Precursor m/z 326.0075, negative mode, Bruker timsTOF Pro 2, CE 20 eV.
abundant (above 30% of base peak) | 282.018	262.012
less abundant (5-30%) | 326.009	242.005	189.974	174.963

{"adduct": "[M-H]-", "fragments": "282.018 C10H11ClF2NO2S-, 242.005 C10H9ClNO2S-, 189.974 C6H5ClNO2S-", "neutral_losses": "CO2 (carbon dioxide) to 282.018", "formula": "C11H12ClF2NO4S", "rdbe": "5", "groups": "carboxylic acid, sulfonamide, benzene ring, aryl chloride", "smiles": "CCC(F)(F)CNS(=O)(=O)c1ccc(C(=O)O)cc1Cl"}
